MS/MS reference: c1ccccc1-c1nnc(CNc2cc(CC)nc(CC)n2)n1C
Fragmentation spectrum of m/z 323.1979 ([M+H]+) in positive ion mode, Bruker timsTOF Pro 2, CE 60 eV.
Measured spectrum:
LARGE, above 30% of base peak: m/z 118.066 [C8H8N+]	164.119 [C9H14N3+]
MEDIUM, 5-30%: m/z 77.039 [C6H5+]	103.055	122.084 [C7H10N2+]	149.095 [C8H11N3+]	160.087 [C9H10N3+]	172.087 [C10H10N3+]
